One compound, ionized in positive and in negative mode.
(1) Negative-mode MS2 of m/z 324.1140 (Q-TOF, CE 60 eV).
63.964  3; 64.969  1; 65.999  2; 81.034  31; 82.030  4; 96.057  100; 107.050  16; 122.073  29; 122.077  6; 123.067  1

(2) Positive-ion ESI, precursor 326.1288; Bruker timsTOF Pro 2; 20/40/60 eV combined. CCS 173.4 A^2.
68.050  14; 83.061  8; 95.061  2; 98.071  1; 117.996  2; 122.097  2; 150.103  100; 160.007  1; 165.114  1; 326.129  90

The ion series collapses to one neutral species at 325.1213 from 324.1140 as [M-H]-; 325.1215 from 326.1288 as [M+H]+.
Formula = C13H19N5O3S
Fragments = from the [M+H]+ precursor, 150.103 C8H12N3+, 68.050 C4H6N+
Smiles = CCc1nc2n(n1)CCCC2NS(=O)(=O)c1c(C)noc1C
